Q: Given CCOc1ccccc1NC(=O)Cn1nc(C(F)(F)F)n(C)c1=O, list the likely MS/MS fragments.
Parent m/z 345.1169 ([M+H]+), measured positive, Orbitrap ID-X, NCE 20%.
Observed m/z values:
132.0443 / 0.06 <C8H6NO+>, 138.0911 / 0.14 <C8H12NO+>, 150.0913 / 0.05 <C9H12NO+>, 160.0755 / 0.07 <C10H10NO+>, 180.0378 / 1.00 <C5H5F3N3O+>, 198.0482 / 0.07, 208.0328 / 0.14 <C6H5F3N3O2+>, 299.0749 / 0.99 <C12H10F3N4O2+>, 327.1060 / 0.31 <C14H14F3N4O2+>, 345.1164 / 0.35 <C14H16F3N4O3+>
